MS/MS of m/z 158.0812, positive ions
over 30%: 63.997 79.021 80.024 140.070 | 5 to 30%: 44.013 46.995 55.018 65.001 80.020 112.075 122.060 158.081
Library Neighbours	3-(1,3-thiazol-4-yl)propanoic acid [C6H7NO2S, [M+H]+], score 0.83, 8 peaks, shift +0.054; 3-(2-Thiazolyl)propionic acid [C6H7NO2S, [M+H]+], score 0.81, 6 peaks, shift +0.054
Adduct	[M+H]+
Candidate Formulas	C7H11NO3 (+0.2 ppm)
Formula	C7H11NO3
Neutral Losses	H2O (water) to 140.070; H4O2 (two waters) to 122.060; CH2O2 (formic acid (or H2O + CO)) to 112.075
Name	3-(5-oxopyrrolidin-2-yl)propanoic acid
Smiles	O=C(O)CCC1CCC(=O)N1
Instrument	Orbitrap ID-X
Collision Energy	merged NCE 20/30/60
